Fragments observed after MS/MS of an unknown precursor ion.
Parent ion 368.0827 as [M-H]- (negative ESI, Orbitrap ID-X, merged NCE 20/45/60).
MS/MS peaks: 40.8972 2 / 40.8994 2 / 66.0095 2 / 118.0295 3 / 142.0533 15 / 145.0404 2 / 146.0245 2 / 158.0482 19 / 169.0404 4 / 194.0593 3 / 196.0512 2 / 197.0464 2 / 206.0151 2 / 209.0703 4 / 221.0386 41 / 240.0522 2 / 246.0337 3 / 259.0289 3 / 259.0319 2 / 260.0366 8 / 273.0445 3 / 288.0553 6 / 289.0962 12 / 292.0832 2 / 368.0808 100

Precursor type [M-H]-; M(neutral) = 368.0827 + 1.0073 = 369.0900 Da.
Candidates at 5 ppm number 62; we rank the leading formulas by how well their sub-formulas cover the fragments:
C9H17ClFN9O2S +0.3 ppm, 97%
C17H15N5O3S +1.1 ppm, 97%
C15H17FN3O5P +2.7 ppm, 94%
Result: C17H15N5O3S (+1.1 ppm, RDBE 13). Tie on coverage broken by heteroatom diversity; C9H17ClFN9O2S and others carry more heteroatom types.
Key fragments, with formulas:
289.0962 C16H11N5O-, loss of CH3O2S
288.0553 C12H10N5O2S-, loss of C5H4O
These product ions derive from c1(CNc2ncc(-c3ccc(S(C)(=O)=O)cc3)c3nncn23)ccco1, molecular formula C17H15N5O3S.
